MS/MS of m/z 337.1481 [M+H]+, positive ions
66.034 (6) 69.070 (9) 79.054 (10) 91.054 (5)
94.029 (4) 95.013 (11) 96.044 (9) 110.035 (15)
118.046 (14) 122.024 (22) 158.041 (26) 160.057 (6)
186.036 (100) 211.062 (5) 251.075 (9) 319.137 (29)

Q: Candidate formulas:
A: C11H21F5N4S (+0.3 ppm), C16H18F2N4O2 (+3.1 ppm), C12H23F3O7 (+3.7 ppm); 27 CHNOPSFCl formulas within 5 ppm
Q: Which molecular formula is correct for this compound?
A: C16H18F2N4O2
Q: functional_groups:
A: amide; pyridine; pyrazole
Q: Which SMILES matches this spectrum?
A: O=C(Nc1cc(C2CCCC2)[nH]n1)c1ccc(OCC(F)F)nc1
Q: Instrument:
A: Orbitrap ID-X
Q: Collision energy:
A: NCE 60%
